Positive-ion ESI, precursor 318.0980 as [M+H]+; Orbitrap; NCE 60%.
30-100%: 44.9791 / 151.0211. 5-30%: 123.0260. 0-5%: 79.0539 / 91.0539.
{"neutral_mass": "317.0908", "formula": "C17H19NOS2", "precursor_ion": "C17H20NOS2+", "fragments": "151.0211 C8H7OS+, 123.0260 C7H7S+, 44.9791 CHS+", "smiles": "CSc1ccccc1C(=O)N1CCC(c2cccs2)CC1"}
